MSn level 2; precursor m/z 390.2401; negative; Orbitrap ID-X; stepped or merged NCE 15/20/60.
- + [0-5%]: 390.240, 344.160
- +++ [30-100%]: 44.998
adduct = [M+HCOO]-
neutral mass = 345.2416
candidate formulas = C20H31N3O2 (+0.8 ppm), C13H31N9S (-1.2 ppm), C17H32FN3O3 (-2.5 ppm), C18H36NO3P (-4.0 ppm), C19H36ClNO2 (-4.5 ppm); 8 CHNOPSFCl formulas within 5 ppm
formula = C20H31N3O2
rdbe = 7
smiles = CC1(C)CC(NC(=O)NC2CCCOc3ccccc32)CC(C)(C)N1
